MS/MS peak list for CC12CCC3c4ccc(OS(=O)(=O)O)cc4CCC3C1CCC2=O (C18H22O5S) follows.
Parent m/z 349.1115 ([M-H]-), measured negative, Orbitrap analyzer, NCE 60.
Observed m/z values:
79.9567 185 O3S-
80.9645 30
145.0650 66
269.1536 999 C18H21O2-
